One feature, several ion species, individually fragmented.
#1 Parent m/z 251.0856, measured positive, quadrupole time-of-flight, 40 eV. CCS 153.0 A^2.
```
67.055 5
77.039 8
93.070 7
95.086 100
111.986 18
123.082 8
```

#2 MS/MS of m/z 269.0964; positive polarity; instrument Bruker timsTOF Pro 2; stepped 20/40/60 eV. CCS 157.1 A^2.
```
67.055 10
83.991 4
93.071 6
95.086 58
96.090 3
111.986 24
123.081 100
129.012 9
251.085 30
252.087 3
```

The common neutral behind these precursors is 268.0889 from 251.0856 as [M+H-H2O]+; 268.0891 from 269.0964 as [M+H]+.
1. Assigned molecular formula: C12H16N2O3S
2. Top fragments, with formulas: from the [M+H]+ precursor, 251.085 C12H15N2O2S+; 123.081 C8H11O+; 111.986 C4H2NOS+; 95.086 C7H11+; 67.055 C5H7+
3. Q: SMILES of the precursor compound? O=C(NC1CCCCCC1C(=O)O)c1cscn1
